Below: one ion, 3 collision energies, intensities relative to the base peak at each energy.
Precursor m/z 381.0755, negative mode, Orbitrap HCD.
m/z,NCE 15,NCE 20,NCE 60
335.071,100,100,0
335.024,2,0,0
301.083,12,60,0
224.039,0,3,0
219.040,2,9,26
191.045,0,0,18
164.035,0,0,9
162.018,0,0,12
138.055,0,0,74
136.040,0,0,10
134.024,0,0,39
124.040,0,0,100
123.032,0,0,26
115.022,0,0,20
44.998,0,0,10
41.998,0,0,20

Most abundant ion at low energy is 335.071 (C15H15N2O5S-); at high energy it is 124.040 (C6H6NO2-).
{"adduct": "[M+HCOO]-", "fragments": "335.071 C15H15N2O5S-; 301.083 C15H13N2O5-; 219.040 C10H7N2O4-; 191.045 C9H7N2O3-; 162.018 C8H4NO3-; 138.055 C7H8NO2-; 134.024 C7H4NO2-; 124.040 C6H6NO2-", "formula": "C15H16N2O5S", "smiles": "CC1SC(C)C(=O)N(CC(=O)Nc2ccc3c(c2)OCO3)C1=O"}
